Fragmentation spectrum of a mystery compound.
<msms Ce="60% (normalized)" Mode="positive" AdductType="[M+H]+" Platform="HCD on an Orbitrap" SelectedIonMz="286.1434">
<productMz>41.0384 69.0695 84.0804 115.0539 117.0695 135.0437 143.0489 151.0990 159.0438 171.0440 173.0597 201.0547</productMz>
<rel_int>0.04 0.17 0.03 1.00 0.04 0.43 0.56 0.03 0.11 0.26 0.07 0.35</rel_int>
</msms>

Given [M+H]+, one obtains M = 286.1434 - 1.0073 = 285.1361 Da.
Only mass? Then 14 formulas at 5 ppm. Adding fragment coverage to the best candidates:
C7H17F2N7O3 +0.1 ppm, 100%
C17H19NO3 -1.3 ppm, 100%
C8H21FN5O3P -1.7 ppm, 86%
C10H19N7OS -3.7 ppm, 68%
Result: C17H19NO3 (-1.3 ppm, RDBE 9). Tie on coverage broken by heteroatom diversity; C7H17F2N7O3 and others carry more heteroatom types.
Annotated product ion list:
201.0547 C12H9O3+, loss of piperidine (C5H11N)
171.0440 C11H7O2+, loss of C6H13NO
159.0438 C10H7O2+, loss of C7H13NO
143.0489 C10H7O+, loss of C7H13NO2
135.0437 C8H7O2+, loss of C9H13NO
115.0539 C9H7+, loss of C8H13NO3
69.0695 C5H9+, loss of C12H11NO3
Suggested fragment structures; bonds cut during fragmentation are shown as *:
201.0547 *C(=O)C=CC=Cc1ccc2c(c1)OCO2
171.0440 *C=CC=Cc1ccc2c(c1)OCO2
69.0695 *CCCCC*
On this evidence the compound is piperine (C17H19NO3), SMILES O=C(C=CC=Cc1ccc2c(c1)OCO2)N1CCCCC1.
This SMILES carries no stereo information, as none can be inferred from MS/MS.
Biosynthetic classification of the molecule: Alkaloids; Lysine alkaloids; Piperidine alkaloids
What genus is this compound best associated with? Piper
